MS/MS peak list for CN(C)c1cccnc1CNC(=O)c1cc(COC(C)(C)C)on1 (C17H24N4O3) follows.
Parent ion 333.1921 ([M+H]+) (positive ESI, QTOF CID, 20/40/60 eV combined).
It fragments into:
strong (>30%): 333.1929 [C17H25N4O3+] 135.0923 [C8H11N2+]
medium (5-30%): 123.0923 [C7H11N2+] 119.0611 [C7H7N2+] 92.0501 [C6H6N+]
weak (<5%): 120.0684 [C7H8N2+] 107.0611 [C6H7N2+]
Ion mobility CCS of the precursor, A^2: 191.5
